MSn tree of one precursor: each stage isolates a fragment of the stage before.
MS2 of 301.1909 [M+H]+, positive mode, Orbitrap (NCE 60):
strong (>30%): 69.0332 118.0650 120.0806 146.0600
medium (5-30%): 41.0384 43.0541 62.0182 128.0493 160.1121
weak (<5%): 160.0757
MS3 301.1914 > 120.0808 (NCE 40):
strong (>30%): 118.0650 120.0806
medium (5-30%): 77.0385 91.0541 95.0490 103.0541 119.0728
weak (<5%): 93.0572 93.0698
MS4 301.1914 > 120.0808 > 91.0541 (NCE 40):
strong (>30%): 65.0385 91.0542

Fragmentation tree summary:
C18H25N2O2+ -(C10H15NO2)-> C8H10N+ -(CH3N)-> C7H7+
- Molecular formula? C18H24N2O2
- Elucidated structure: CC(C)CCNC(=O)c1cccc2c1CCN2C(=O)C1CC1
- Best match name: 1-CYCLOPROPANECARBONYL-N-(3-METHYLBUTYL)-2,3-DIHYDRO-1H-INDOLE-4-CARBOXAMIDE
